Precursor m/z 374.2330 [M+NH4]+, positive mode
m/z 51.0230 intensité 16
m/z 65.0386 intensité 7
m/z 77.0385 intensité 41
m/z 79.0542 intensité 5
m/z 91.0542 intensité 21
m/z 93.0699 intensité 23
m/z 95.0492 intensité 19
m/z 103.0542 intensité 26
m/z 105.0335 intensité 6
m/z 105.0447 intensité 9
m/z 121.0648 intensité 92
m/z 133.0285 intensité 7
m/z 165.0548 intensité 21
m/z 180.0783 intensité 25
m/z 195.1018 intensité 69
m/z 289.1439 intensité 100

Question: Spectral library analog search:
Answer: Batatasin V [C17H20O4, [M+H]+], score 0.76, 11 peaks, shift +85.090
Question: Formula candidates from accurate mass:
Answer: C13H30FN4O4P (+0.9 ppm), C22H28O4 (+1.2 ppm), C20H30F2OS (+1.8 ppm), C14H32N2O6S (+3.0 ppm); 22 CHNOPSFCl formulas within 5 ppm
Question: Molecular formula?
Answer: C22H28O4
Question: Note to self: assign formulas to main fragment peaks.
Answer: 289.1439 C17H21O4+; 195.1018 C11H15O3+; 121.0648 C8H9O+; 103.0542 C8H7+; 77.0385 C6H5+
Question: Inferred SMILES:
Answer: COc1cc(CCc2ccc(OCC=C(C)C)cc2)cc(OC)c1OC
Question: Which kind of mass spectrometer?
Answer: Orbitrap ID-X, MSn scans merged into one pseudo-MS2
Question: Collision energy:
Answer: NCE 20/30/40/60 merged
